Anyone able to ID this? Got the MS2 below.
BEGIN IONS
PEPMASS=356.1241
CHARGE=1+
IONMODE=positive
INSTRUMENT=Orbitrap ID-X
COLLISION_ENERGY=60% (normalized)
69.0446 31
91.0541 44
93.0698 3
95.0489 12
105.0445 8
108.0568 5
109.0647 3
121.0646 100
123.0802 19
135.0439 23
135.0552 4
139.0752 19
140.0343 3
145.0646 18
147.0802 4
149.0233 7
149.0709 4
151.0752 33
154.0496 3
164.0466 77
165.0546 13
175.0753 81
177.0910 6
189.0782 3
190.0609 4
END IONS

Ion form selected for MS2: [M+H]+. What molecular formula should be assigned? C18H17N3O5. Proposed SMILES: COc1ccc(OC)c(C(=O)Cn2cccc(-c3nc(C)no3)c2=O)c1.
